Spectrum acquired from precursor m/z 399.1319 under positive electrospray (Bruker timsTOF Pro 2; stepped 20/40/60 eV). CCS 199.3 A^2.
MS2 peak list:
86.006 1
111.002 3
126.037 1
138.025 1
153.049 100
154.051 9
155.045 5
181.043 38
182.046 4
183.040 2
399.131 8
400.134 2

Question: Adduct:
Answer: [M+H]+
Question: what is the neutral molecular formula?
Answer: C20H22N4OS2
Question: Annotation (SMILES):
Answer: Cc1ccc(Cc2sc(NC(=O)C3CCCN3c3nccs3)nc2C)cc1
